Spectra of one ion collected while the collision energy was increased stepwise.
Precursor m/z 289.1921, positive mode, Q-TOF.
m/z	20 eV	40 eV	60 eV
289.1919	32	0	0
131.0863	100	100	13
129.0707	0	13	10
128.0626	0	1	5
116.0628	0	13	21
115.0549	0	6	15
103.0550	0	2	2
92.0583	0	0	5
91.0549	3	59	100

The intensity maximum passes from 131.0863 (C10H11+) at low energy to 91.0549 (C7H7+) at high energy.
adduct	[M+H]+
formula	C17H24N2O2
smiles	C1(O)(CC(N)=O)CCCN(CC(C)=Cc2ccccc2)C1
name	2-[3-hydroxy-1-(2-methyl-3-phenylprop-2-en-1-yl)piperidin-3-yl]acetamide
